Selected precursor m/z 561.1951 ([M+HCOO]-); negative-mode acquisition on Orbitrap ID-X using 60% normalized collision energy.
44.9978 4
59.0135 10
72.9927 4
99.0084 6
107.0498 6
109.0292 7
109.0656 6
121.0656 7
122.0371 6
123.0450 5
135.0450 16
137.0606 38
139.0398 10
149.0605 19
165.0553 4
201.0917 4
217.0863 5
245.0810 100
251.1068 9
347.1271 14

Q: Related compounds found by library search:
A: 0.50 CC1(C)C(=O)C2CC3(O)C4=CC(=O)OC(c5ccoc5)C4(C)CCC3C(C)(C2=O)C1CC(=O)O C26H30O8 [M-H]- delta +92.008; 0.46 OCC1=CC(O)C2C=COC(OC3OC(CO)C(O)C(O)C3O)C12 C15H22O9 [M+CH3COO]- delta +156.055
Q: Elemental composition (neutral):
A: C27H32O10
Q: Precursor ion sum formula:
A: C28H33O12-
Q: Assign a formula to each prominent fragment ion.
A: 347.1271 C22H19O4-; 245.0810 C14H13O4-; 149.0605 C9H9O2-; 137.0606 C8H9O2-; 135.0450 C8H7O2-
Q: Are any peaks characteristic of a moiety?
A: 59.0135 = acetate or sugar cross-ring ion
Q: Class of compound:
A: Fatty Acyls / Eicosanoids
Q: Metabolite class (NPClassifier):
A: Terpenoids / Triterpenoids
Q: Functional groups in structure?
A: ester, lactone, ketone, alcohol, methoxy, furan, epoxide
Q: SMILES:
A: COC(=O)C(O)C1C2(C)CC3(O)C(C(=O)C2O)C24OC25CC(=O)OC(c2ccoc2)C5(C)CCC4C13C
Q: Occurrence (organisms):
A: Khaya senegalensis, Khaya ivorensis, Khaya grandifoliola
